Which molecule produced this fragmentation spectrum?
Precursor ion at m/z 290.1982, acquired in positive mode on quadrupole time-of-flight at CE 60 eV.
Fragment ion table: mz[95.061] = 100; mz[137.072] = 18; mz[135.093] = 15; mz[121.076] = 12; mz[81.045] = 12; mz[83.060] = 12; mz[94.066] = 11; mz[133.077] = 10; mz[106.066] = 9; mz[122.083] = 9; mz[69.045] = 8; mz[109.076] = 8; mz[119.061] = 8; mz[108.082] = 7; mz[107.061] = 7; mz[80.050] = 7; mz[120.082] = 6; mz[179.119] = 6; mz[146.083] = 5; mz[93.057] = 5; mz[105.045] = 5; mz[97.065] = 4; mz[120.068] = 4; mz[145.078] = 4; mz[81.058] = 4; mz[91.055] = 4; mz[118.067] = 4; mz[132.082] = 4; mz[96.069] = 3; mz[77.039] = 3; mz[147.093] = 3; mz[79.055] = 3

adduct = [M+H]+
neutral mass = 289.1903
precursor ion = C15H24N5O+
fragments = 137.072 C7H9N2O+, 135.093 C8H11N2+, 95.061 C5H7N2+
formula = C15H23N5O
rdbe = 7
groups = secondary amine; imidazole; pyrazole
name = [2-(1H-imidazol-1-yl)ethyl]({[(2R,3S)-2-(1-methyl-1H-pyrazol-5-yl)oxan-3-yl]methyl})amine
smiles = Cn1nccc1C1OCCCC1CNCCn1ccnc1
